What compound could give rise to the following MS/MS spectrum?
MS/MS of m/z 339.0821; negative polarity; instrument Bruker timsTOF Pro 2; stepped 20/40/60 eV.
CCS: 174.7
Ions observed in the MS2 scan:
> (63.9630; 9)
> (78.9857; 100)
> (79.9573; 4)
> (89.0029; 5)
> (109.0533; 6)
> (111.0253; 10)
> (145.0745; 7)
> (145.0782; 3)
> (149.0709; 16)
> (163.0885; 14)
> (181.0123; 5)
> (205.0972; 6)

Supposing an [M-H]- ion, M works out to 339.0821 + 1.0073 = 340.0894 Da.
Taking C15H17FN2O4S from the 95 candidates at 10 ppm (+0.2 ppm error, RDBE 8).
Working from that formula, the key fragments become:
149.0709 C8H9N2O-, loss of C7H7FO3S
111.0253 C6H4FO-, loss of C9H12N2O3S
89.0029 C6HO-, loss of C9H15FN2O3S
79.9573 O3S-, loss of C15H16FN2O
78.9857 CH3O2S-, loss of C14H13FN2O2
63.9630 O2S-, loss of C15H16FN2O2
Compound: 3-[(2-fluorophenoxy)methyl]-5-{[1-(methanesulfonylmethyl)cyclopropyl]methyl}-1,2,4-oxadiazole. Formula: C15H17FN2O4S. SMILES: CS(=O)(=O)CC1(Cc2nc(COc3ccccc3F)no2)CC1.
